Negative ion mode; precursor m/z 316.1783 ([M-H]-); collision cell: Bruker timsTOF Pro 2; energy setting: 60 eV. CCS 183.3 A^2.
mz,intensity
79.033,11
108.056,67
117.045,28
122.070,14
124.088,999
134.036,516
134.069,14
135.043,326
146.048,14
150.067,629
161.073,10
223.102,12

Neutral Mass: 317.1852
Precursor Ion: C16H22N5O2-
Formula: C16H23N5O2
Groups: amide, pyrazole
Smiles: Cn1ncc(C2OCCC2C(=O)Nc2cc(C(C)C)n[nH]2)c1C
